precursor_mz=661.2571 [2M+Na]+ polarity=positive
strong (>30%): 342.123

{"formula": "C16H18FN3O3", "instrument": "Bruker timsTOF Pro 2", "collision_energy": "20 eV", "ccs": "248.2"}
